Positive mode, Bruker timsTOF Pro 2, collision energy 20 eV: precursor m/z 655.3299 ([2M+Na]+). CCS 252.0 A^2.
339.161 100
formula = C14H22F2N4O2
